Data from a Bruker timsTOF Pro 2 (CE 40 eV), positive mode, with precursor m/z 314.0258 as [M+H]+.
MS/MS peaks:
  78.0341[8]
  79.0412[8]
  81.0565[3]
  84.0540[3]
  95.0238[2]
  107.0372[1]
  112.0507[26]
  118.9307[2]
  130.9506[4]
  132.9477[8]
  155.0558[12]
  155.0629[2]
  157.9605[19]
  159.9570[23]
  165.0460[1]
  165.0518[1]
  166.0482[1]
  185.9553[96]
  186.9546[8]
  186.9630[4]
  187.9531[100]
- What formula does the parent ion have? C10H13BrN5O2+
- Which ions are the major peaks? 185.9553 C6H5BrNO+, 157.9605 C5H5BrN+, 155.0558 C5H7N4O2+, 112.0507 C4H6N3O+, 79.0412 C5H5N+
- Composition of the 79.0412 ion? C5H5N+
- Molecular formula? C10H12BrN5O2
- Record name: 4-bromo-1-methyl-N-[2-(5-oxo-4,5-dihydro-1H-1,2,4-triazol-3-yl)ethyl]-1H-pyrrole-2-carboxamide
- Give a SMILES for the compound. Cn1cc(Br)cc1C(=O)NCCc1n[nH]c(=O)[nH]1
